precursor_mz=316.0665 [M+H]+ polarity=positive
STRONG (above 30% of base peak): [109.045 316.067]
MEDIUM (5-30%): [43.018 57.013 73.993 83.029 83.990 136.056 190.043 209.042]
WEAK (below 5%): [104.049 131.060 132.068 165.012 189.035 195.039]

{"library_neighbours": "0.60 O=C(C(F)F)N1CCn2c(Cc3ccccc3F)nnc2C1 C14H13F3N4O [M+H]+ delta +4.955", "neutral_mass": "315.0590", "candidate_formulas": "C14H10FN5OS (+0.7 ppm), C13H12ClF2N3O2 (+1.9 ppm), C12H17Cl2F2NO2 (-3.9 ppm), C9H10F5N5S (+4.8 ppm); 29 CHNOPSFCl formulas within 5 ppm", "formula": "C14H10FN5OS", "precursor_ion": "C14H11FN5OS+", "smiles": "Cc1oncc1-c1nn2c(Cc3ccccc3F)nnc2s1", "instrument": "Orbitrap ID-X, MSn scans merged into one pseudo-MS2", "collision_energy": "merged NCE 20/40/45/60"}
